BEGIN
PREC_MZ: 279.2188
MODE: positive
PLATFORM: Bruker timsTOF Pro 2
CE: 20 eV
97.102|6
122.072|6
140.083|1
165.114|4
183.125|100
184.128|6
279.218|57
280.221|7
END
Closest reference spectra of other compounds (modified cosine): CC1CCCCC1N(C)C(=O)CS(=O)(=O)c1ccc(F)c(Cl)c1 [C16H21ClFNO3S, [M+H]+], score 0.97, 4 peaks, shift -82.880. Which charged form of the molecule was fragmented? [M+H]+. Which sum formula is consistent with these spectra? C15H26N4O. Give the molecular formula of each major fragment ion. 183.125 C8H15N4O+, 165.114 C8H13N4+, 122.072 C6H8N3+, 97.102 C7H13+. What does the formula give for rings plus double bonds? 5. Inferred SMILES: CC1CCCCC1OCCNC1CCc2ncnn2C1.
